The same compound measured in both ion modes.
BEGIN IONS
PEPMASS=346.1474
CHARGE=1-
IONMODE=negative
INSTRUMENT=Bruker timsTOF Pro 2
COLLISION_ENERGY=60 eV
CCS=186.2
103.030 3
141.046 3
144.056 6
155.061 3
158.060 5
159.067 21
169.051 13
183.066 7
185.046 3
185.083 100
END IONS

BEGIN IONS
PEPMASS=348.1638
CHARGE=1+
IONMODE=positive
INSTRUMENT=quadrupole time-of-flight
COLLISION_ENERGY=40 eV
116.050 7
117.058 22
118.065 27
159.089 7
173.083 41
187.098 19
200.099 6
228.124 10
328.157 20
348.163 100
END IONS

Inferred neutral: 347.1547 from 346.1474 as [M-H]-, 347.1565 from 348.1638 as [M+H]+
1. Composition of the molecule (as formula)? C17H19F2N5O
2. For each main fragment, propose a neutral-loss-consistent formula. from the [M+H]+ precursor, 328.157 C17H19FN5O+; 228.124 C12H14N5+; 187.098 C10H11N4+; 173.083 C9H9N4+
3. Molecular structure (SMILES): C1CN(C(=O)C(F)(F)CC=C)CCN1c1cc(-c2cccnc2)[nH]n1
